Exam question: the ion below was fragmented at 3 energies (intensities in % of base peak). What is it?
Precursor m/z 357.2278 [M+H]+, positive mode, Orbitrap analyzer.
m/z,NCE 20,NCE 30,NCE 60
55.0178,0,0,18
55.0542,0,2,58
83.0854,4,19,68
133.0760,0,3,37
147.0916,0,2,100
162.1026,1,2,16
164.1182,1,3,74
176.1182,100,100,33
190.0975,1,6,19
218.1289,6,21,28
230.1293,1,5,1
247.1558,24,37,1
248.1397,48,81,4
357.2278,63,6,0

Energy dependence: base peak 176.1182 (C10H14N3+) at low CE -> 147.0916 (C9H11N2+) at high CE.
Best-fit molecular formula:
C20H28N4O2
Give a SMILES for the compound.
O=C(C1CN(C(=O)C2CCCCC2)C1)N1CCC(c2ccncn2)CC1
